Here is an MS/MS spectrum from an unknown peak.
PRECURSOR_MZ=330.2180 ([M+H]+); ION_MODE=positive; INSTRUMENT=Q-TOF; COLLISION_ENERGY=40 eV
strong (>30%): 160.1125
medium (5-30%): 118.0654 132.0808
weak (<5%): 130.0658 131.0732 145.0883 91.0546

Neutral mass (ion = [M+H]+): 330.2180 - 1.0073 = 329.2107 Da.
Mass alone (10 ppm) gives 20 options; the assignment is C19H27N3O2, error +1.2 ppm, RDBE 8.
Fragment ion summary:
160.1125 C11H14N+, loss of C8H14N2O2
132.0808 C9H10N+, loss of C10H18N2O2
118.0654 C8H8N+, loss of C11H20N2O2
Final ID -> CC1CCc2ccccc2N1CCC(=O)NC1CCC(=O)N(C)C1 | C19H27N3O2
